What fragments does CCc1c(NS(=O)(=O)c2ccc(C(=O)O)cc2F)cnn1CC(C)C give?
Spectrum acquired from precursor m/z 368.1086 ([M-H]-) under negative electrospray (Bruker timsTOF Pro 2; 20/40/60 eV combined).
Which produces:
peak_mz   Rel. Int.
120.0563  5
158.9918  2
168.0567  8
169.0770  2
182.0719  5
183.0801  13
240.1507  100
304.1124  12
324.1186  29
368.1081  24
